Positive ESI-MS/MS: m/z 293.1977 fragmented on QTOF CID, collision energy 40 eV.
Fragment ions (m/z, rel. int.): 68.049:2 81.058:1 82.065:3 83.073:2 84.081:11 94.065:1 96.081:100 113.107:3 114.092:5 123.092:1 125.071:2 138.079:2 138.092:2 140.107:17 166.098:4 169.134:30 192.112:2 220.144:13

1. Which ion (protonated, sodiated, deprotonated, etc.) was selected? [M+H]+
2. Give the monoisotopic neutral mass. 292.1899
3. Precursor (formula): C15H25N4O2+
4. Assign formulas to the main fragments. 169.134 C9H17N2O+; 140.107 C8H14NO+; 96.081 C6H10N+
5. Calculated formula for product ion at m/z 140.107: C8H14NO+
6. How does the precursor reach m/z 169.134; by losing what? C6H8N2O
7. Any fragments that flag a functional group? 84.081 = tetrahydropyridinium (piperidine type)
8. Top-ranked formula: C15H24N4O2
9. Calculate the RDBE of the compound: 6
10. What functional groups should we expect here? amide, phenol, tertiary amine, piperidine, pyrimidine
11. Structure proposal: CCC(=O)NC1CCCN(Cc2nc(O)cc(CC)n2)C1
12. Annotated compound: N-{1-[(4-ethyl-6-hydroxypyrimidin-2-yl)methyl]piperidin-3-yl}propanamide
